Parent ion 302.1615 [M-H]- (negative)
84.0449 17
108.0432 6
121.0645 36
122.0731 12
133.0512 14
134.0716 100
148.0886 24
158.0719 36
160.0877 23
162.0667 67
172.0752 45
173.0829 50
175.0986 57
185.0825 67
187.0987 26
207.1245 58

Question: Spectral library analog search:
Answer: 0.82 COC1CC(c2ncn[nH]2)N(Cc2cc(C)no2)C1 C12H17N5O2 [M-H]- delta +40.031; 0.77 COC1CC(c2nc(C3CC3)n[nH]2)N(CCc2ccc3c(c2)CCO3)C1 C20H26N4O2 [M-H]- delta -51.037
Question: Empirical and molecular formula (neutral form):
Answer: C15H21N5O2
Question: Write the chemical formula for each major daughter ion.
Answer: 207.1245 C10H15N4O-; 185.0825 C10H9N4-; 175.0986 C9H11N4-; 162.0667 C8H8N3O-; 134.0716 C7H8N3-
Question: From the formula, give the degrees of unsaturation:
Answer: 8
Question: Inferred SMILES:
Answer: COC1CC(c2nc(C3CC3)n[nH]2)N(Cc2cc(C)no2)C1
Question: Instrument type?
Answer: Bruker timsTOF Pro 2
Question: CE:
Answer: 40 eV
Question: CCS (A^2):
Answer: 200.6
